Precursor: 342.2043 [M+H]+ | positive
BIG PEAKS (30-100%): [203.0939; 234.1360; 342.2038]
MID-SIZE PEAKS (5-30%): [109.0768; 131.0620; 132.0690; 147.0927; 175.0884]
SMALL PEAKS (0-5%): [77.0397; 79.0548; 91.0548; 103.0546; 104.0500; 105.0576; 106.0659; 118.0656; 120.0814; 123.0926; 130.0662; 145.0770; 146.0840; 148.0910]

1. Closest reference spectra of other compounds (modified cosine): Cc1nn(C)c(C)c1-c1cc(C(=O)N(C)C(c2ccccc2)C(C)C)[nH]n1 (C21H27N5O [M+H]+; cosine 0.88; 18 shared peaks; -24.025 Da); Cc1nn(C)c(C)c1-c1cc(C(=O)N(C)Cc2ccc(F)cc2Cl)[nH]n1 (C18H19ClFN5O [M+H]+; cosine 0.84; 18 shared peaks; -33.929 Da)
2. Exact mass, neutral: 341.1964
3. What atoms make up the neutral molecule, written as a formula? C17H23N7O
4. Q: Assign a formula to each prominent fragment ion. 234.1360 C11H16N5O+, 203.0939 C10H11N4O+, 109.0768 C6H9N2+
5. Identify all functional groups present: amide, pyrazole
6. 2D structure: Cc1nn(C)c(C)c1-c1cc(C(=O)N(C)C(C)c2cnn(C)c2)[nH]n1
7. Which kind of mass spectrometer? Bruker timsTOF Pro 2
8. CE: 20/40/60 eV combined
9. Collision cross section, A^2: 193.5
